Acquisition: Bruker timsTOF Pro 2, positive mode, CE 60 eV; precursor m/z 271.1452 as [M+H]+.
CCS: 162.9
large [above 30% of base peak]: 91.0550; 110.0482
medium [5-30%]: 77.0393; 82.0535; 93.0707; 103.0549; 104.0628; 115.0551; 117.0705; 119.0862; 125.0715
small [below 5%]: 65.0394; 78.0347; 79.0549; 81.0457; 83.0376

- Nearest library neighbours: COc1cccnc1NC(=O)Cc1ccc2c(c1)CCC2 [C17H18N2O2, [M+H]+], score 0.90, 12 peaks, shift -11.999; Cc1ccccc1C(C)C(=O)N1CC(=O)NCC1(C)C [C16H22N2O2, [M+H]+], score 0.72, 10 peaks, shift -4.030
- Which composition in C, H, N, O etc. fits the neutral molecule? C16H18N2O2
- Major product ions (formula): 119.0862 C9H11+, 117.0705 C9H9+, 110.0482 C5H6N2O+, 91.0550 C7H7+, 82.0535 C4H6N2+
- Please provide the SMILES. COc1cccnc1NC(=O)C(C)c1cccc(C)c1
